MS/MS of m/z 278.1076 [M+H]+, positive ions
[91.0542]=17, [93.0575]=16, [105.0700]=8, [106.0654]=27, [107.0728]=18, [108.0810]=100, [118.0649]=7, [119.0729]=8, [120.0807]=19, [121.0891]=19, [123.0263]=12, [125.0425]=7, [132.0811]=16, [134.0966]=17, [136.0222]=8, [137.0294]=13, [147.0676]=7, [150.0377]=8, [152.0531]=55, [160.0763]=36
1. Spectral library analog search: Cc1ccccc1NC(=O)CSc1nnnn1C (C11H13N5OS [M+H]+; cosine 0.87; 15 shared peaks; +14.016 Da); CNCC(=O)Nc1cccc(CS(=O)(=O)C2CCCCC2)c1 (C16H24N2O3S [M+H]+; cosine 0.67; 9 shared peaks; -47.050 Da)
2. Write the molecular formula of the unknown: C12H15N5OS
3. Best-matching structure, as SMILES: Cc1cccc(NC(=O)CSc2nnnn2C)c1C
4. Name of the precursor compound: N-(2,3-dimethylphenyl)-2-[(1-methyl-1H-1,2,3,4-tetrazol-5-yl)sulfanyl]acetamide
5. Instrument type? Bruker timsTOF Pro 2
6. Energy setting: 40 eV
7. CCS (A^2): 162.0
